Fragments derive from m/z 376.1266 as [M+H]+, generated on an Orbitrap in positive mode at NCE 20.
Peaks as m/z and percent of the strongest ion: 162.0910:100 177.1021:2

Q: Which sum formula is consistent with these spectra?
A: C19H16F3N3O2
Q: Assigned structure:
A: OCC1CN(Cc2nc(-c3cccc(C(F)(F)F)c3)no2)c2ccccc21
